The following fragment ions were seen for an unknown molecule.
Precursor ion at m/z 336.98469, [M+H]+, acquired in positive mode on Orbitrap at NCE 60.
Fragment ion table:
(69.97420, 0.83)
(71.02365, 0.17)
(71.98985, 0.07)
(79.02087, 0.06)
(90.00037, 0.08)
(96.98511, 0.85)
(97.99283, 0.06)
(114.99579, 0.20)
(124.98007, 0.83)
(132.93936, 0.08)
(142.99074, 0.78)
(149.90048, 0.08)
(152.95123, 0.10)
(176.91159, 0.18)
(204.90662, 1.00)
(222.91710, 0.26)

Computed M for [M+H]+: 336.98469 - 1.0073 = 335.9774
Allowing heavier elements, C10H13BrN2O4S fits at -1.6 ppm (RDBE 5).
The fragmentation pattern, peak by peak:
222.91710 C4H4BrN2O2S+, loss of C6H10O2
204.90662 C4H2BrN2OS+, loss of C6H12O3
176.91159 C3H2BrN2S+, loss of C7H12O4
124.98007 C4HN2OS+, loss of C6H13BrO3
Substructure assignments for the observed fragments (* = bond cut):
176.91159 *Nc1nc(*)c(Br)s1
Conclusion: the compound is COC(=O)c1nc(NC(=O)OC(C)(C)C)sc1Br, formula C10H13BrN2O4S.
